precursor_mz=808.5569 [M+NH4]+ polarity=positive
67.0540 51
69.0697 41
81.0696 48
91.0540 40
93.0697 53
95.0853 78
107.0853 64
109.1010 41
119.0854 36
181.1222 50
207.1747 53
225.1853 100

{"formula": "C45H74O11", "precursor_ion": "C45H78NO11+", "class": "Phenylpropanoids and polyketides > Macrolides and analogues", "np_class": "Polyketides / Macrolides / Oligomycins", "smiles": "C(C)(O)CC1OC2(CCC1C)OC1CCC(CC)C=CC=CCC(C)C(O)C(C)(O)C(=O)C(C)C(O)C(C)C(=O)C(C)C(O)C(C)C=CC(=O)OC(C1C)C2C", "name": "Oligomycin A", "main_genus": "Streptomyces", "instrument": "Orbitrap ID-X", "collision_energy": "stepped or merged NCE 15/20/60"}
